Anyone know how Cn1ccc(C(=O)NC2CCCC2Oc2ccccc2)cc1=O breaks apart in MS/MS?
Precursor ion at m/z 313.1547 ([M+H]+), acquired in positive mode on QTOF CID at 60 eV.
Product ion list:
strong (>30%): 80.050 [C5H6N+] 109.053 [C6H7NO+] 148.077 [C9H10NO+] 153.067 [C7H9N2O2+]
medium (5-30%): 67.018 [C4H3O+] 77.039 [C6H5+] 78.034 [C5H4N+] 82.065 [C5H8N+] 84.044 [C4H6NO+] 108.045 [C6H6NO+] 123.069 125.072 [C6H9N2O+] 136.040 [C7H6NO2+] 136.077 [C8H10NO+] 191.119 [C11H15N2O+] 201.101 219.114 [C12H15N2O2+]
weak (<5%): 120.080 [C8H10N+] 132.081 [C9H10N+] 160.076 [C10H10NO+]
Collision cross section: 171.9
